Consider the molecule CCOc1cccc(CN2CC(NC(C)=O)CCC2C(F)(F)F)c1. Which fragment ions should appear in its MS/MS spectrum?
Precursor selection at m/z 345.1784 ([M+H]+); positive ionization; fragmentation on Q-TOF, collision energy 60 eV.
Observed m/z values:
#m/z (Th);rel_int %;annotation
107.049;100;C7H7O+
77.039;37;C6H5+
91.055;36;C7H7+
135.081;28;C9H11O+
79.055;22;C6H7+
105.070;3;C8H9+
CCS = 174.8
